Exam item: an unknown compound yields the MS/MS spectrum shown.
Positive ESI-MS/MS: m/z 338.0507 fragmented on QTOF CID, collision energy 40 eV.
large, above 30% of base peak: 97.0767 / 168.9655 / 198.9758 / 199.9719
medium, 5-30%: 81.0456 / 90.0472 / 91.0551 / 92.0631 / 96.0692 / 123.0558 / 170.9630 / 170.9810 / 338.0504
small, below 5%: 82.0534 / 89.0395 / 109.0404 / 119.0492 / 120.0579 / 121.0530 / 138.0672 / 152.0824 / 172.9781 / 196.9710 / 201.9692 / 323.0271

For [M+H]+ the neutral molecule weighs 338.0507 - 1.0073 = 337.0434.
The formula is C14H16BrN3O2 (+2.5 ppm, RDBE 8).
Taking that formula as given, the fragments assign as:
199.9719 C7H7BrNO+, loss of C7H10N2O
198.9758 C8H8BrO+, loss of C6H9N3O
170.9810 C7H8Br+, loss of C7H9N3O2
168.9655 C7H6Br+, loss of C7H11N3O2
123.0558 C6H7N2O+, loss of C8H10BrNO
97.0767 C5H9N2+, loss of C9H8BrNO2
96.0692 C5H8N2+, loss of C9H9BrNO2
The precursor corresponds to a C14H16BrN3O2 species with structure O(C)c1ccc(Br)cc1CNC(=O)c1cc(C)nn1C.
